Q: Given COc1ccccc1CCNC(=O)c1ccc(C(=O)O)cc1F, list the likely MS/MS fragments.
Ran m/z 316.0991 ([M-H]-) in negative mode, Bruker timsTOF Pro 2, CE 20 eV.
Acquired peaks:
316.099 (49, C17H15FNO4-), 272.110 (100, C16H15FNO2-), 252.102 (27, C16H14NO2-), 121.065 (6, C8H9O-), 118.029 (18, C7H4NO-), 117.022 (19), 106.041 (5, C7H6O-), 95.030 (28, C6H4F-)
Ion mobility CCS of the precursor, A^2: 191.7
